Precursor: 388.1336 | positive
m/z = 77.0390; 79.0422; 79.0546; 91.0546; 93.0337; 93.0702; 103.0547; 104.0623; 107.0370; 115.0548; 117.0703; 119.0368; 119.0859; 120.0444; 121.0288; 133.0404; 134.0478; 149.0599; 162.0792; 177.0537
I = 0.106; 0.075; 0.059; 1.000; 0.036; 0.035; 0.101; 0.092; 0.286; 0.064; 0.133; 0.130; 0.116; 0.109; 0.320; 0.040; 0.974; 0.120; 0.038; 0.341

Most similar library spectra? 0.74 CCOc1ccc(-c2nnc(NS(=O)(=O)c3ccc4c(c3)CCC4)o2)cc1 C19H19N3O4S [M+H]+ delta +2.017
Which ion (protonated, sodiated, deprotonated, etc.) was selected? [M+H]+
Q: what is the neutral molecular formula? C19H21N3O4S
Neutral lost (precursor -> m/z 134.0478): C12H16NO3S
Substructure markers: 91.0546 = benzyl/tropylium, 77.0390 = phenyl
What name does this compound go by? N-[5-(4-ethoxyphenyl)-1,3,4-oxadiazol-2-yl]-3-(propan-2-yl)benzene-1-sulfonamide
Best-matching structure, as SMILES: CCOc1ccc(-c2nnc(NS(=O)(=O)c3cccc(C(C)C)c3)o2)cc1
Which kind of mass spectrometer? Bruker timsTOF Pro 2
CE: 60 eV
CCS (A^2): 201.6
